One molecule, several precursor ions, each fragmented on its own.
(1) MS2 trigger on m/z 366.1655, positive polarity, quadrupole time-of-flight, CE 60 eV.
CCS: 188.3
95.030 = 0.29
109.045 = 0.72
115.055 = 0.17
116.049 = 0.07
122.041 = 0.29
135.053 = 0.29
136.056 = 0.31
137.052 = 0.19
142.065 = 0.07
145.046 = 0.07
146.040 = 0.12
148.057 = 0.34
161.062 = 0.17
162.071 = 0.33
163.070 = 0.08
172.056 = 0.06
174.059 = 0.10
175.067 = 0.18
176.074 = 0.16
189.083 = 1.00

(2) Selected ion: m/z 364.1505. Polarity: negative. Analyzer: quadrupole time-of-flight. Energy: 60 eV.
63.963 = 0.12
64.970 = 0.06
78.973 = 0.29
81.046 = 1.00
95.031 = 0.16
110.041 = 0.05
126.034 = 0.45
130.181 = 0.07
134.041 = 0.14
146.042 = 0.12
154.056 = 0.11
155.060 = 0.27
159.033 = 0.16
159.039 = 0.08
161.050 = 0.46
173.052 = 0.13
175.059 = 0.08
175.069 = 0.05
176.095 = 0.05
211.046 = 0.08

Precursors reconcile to 365.1582 from 366.1655 as [M+H]+, 365.1578 from 364.1505 as [M-H]-.
Anyone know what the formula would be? C18H24FN3O2S
Identify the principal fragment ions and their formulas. from the [M+H]+ precursor, 189.083 C11H10FN2+; 175.067 C10H8FN2+; 161.062 C7H13O2S+; 109.045 C7H6F+; 95.030 C6H4F+
Structure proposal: O=S(=O)(CC1CCCCC1)NCCc1ccn(-c2ccc(F)cc2)n1
